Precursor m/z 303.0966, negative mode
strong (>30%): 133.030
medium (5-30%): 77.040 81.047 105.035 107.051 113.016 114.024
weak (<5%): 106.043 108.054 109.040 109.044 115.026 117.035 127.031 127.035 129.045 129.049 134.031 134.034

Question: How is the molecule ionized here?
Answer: [M-H]-
Question: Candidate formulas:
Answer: C14H19F2O3P (-0.4 ppm), C13H15F3N2O3 (+1.3 ppm), C18H18ClFO (+2.8 ppm), C17H18FO2P (+3.4 ppm); 47 CHNOPSFCl formulas within 10 ppm
Question: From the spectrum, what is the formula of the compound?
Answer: C13H15F3N2O3
Question: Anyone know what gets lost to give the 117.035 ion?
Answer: C5H9F3N2O2
Question: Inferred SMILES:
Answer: CN(CC(F)(F)F)C(=O)CNC(=O)Cc1ccccc1O
Question: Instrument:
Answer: Bruker timsTOF Pro 2
Question: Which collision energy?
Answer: 60 eV
Question: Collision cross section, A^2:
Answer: 158.2
